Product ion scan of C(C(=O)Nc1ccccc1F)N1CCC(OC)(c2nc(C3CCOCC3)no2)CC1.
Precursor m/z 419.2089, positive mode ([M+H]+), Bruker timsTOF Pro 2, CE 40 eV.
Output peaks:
+++ [above 30% of base peak] at m/z 110.0605 [C6H8NO+] 124.0560 [C7H7FN+] 181.0775 [C9H10FN2O+] 236.1397 [C12H18N3O2+] 248.1400 280.1661.
++ [5-30%] at m/z 83.0497 [C5H7O+] 94.0656 [C6H8N+] 98.0606 [C5H8NO+] 122.0605 [C7H8NO+] 123.0563 126.0917 [C7H12NO+] 139.0872 164.0822 [C8H10N3O+] 190.0870 233.1091 [C13H14FN2O+].
Collision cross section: 212.6
